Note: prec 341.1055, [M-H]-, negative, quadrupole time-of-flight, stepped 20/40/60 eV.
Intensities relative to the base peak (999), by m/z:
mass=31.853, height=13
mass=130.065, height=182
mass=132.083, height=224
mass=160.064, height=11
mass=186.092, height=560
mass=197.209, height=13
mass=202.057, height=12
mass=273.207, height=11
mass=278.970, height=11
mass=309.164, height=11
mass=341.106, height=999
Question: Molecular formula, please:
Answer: C19H19ClN2O2
Question: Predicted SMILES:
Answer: O=C(CCNC(=O)c1ccccc1Cl)Nc1ccc2c(c1)CCC2
Question: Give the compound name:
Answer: 3-[(2-chlorophenyl)formamido]-N-(2,3-dihydro-1H-inden-5-yl)propanamide
